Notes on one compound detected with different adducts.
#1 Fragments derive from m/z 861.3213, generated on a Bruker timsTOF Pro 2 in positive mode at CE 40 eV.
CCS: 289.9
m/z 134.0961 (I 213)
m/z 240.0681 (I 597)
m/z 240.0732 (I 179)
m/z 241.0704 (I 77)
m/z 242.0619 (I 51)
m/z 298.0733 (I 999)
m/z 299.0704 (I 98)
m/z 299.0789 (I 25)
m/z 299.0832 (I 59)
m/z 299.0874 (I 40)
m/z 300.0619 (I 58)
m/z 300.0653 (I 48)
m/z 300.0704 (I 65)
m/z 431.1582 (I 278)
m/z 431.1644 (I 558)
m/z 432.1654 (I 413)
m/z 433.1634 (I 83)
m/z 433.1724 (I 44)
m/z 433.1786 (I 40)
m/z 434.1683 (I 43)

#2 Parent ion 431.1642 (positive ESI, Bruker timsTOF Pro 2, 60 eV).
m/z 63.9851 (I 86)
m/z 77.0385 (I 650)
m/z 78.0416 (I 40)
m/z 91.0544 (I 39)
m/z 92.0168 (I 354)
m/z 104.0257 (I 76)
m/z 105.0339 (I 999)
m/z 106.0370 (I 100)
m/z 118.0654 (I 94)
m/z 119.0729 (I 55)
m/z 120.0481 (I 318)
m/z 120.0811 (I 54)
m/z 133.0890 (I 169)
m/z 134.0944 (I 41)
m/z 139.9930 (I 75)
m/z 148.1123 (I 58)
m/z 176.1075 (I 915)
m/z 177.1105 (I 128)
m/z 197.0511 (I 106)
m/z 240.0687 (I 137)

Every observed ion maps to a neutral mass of 430.1570 from 861.3213 as [2M+H]+; 430.1569 from 431.1642 as [M+H]+.
1. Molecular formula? C22H26N2O5S
2. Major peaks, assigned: from the [2M+H]+ precursor, 298.0733 C13H16NO5S+, 240.0681 C11H14NO3S+, 134.0961 C9H12N+
3. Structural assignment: C(=O)(OCC(=O)N1CCCc2ccccc21)c1ccc(S(=O)(=O)N(CC)CC)cc1
